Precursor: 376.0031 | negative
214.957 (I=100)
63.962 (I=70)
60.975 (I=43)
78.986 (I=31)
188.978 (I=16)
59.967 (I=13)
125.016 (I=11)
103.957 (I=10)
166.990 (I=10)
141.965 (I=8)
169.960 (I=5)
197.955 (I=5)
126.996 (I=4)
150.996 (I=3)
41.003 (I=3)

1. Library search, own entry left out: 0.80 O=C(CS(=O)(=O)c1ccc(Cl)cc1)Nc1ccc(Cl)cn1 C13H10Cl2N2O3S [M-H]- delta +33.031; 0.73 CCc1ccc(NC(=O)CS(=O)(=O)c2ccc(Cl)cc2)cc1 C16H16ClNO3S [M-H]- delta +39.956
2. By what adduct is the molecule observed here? [M-H]-
3. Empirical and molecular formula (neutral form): C15H11ClF3NO3S
4. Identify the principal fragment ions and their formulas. 214.957 C8H4ClO3S-, 188.978 C7H6ClO2S-, 141.965 C6H3ClS-, 103.957 C2O3S-, 78.986 CH3O2S-, 63.962 O2S-, 60.975 CHOS-, 59.967 COS-
5. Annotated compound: 2-(4-chlorobenzenesulfonyl)-N-[4-(trifluoromethyl)phenyl]acetamide
6. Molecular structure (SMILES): O=C(CS(=O)(=O)c1ccc(Cl)cc1)Nc1ccc(C(F)(F)F)cc1
7. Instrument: Orbitrap ID-X, MSn scans merged into one pseudo-MS2
8. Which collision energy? merged NCE 20/30/40/60
